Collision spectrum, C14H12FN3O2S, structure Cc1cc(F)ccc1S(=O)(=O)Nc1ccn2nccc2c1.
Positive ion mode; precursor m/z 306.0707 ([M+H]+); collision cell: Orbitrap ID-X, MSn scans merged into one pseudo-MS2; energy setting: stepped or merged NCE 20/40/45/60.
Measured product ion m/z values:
>30%: 79.0415 133.0632 306.0707
5-30%: 52.0307 80.0493 105.0446 106.0524
<5%: 51.0229 78.0337 93.0446
